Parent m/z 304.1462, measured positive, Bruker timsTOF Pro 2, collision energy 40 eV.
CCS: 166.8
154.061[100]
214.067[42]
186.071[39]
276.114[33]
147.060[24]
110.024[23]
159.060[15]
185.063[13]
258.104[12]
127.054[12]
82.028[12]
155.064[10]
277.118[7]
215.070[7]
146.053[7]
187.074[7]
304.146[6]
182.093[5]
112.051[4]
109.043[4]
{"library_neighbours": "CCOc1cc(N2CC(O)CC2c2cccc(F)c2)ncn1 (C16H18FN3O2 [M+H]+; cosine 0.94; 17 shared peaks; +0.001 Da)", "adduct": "[M+H]+", "neutral_mass": "303.1383", "candidate_formulas": "C16H18FN3O2 (+2.0 ppm), C8H22FN5O4S (+4.2 ppm), C9H15F2N9O (+7.1 ppm); 28 CHNOPSFCl formulas within 10 ppm", "formula": "C16H18FN3O2", "fragments": "276.114 C14H15FN3O2+, 154.061 C6H8N3O2+, 147.060 C10H8F+", "smiles": "CCOc1cc(N2CC(O)CC2c2ccc(F)cc2)ncn1"}
